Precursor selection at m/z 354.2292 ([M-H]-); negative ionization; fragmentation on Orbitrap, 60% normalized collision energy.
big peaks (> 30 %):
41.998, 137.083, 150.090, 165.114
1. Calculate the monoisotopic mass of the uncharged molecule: 355.2372
2. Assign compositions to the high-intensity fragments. 165.114 C8H13N4-; 150.090 C7H10N4-; 41.998 CNO-
3. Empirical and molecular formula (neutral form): C20H29N5O
4. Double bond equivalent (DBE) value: 9
5. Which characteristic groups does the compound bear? amide, benzene ring, piperidine
6. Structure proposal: Cc1ccc(C(C)(C)C(=O)N2CCC(c3nc(N(C)C)n[nH]3)CC2)cc1
